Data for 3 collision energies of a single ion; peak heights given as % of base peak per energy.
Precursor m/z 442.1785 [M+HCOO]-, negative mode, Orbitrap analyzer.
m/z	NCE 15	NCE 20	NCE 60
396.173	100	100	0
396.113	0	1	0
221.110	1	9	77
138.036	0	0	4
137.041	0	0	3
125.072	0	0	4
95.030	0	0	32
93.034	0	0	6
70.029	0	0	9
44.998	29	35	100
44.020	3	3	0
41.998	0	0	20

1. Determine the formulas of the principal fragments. 396.173 C22H23FN3O3-, 221.110 C12H14FN2O-, 95.030 C6H4F-, 41.998 CNO-
2. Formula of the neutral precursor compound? C22H24FN3O3
3. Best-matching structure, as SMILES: O=C(NC1CCN(C(=O)C2NCCOc3ccccc32)CC1)c1ccc(F)cc1
